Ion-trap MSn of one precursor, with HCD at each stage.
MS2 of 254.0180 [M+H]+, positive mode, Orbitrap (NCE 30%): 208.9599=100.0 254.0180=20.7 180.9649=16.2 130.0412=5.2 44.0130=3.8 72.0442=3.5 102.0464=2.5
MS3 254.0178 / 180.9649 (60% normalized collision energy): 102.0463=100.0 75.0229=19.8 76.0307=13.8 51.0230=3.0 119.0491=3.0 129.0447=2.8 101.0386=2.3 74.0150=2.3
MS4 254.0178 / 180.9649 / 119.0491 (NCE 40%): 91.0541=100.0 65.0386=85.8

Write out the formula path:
C11H13BrNO+, minus C3H7NO gives C8H6Br+
Q: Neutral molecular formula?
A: C11H12BrNO
Q: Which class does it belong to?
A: Cinnamic acid amides
Q: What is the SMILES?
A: CCNC(=O)C=Cc1cccc(Br)c1
Q: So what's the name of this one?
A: Cinromide
